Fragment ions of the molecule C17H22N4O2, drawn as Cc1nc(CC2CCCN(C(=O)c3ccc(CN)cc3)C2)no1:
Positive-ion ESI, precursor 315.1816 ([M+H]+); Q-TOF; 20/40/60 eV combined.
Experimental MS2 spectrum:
strong (>30%): 134.061 [C8H8NO+] 298.157 [C17H20N3O2+]
medium (5-30%): 89.040 [C7H5+] 91.055 [C7H7+] 105.035 [C7H5O+] 106.066 [C7H8N+] 270.161 [C16H20N3O+] 315.183 [C17H23N4O2+]
Ion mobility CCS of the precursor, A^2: 176.2
